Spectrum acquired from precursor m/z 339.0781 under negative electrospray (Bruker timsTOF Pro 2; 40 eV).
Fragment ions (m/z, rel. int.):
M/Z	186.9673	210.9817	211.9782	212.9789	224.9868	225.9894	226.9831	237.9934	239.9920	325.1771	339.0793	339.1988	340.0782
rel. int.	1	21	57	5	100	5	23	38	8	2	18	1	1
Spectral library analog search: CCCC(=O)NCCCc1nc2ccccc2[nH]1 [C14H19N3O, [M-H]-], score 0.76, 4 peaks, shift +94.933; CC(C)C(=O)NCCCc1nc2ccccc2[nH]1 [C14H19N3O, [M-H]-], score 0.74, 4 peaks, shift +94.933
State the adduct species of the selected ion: [M-H]-
Assigned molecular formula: C15H18Cl2N4O
Proposed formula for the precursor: C15H17Cl2N4O-
Loss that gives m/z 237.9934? C5H11NO
Structural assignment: Clc1cc2ncc(NCCN3CCCOCC3)nc2cc1Cl
